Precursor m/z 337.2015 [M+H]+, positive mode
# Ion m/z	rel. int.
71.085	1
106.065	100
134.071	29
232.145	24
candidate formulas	C12H25F5N4O (-1.9 ppm), C20H24N4O (-2.3 ppm), C12H26ClFN8 (-3.2 ppm); 14 CHNOPSFCl formulas within 5 ppm
formula	C20H24N4O
groups	amide, benzene ring, pyridine, imidazole
smiles	C(Cn1c(NC(=O)C(CC)CC)nc2ccccc21)c1ccccn1
instrument	Orbitrap ID-X
collision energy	NCE 30
